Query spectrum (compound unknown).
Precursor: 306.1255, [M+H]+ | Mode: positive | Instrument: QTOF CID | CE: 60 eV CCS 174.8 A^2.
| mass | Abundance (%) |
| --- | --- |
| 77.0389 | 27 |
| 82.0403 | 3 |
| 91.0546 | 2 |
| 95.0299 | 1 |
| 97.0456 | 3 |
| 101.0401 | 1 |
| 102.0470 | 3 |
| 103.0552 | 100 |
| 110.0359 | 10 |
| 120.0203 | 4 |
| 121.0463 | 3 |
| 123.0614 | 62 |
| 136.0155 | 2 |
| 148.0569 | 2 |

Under [M+H]+, neutral M equals 306.1255 - 1.0073 = 305.1182 Da.
41 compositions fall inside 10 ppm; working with C15H16FN3O3 (+2.1 ppm; RDBE 9).
How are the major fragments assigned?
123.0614 C8H8F+, loss of C7H9N3O3
97.0456 C6H6F+, loss of C9H11N3O3
77.0389 C6H5+, loss of C9H12FN3O3; phenyl
Substructure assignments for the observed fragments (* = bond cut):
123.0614 *C(C)c1cccc(F)c1
97.0456 *c1cccc(F)c1
77.0389 *c1cccc(*)c1
This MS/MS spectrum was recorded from CCOC(=O)c1cc(NC(=O)C(C)c2cccc(F)c2)[nH]n1, which has the formula C15H16FN3O3.
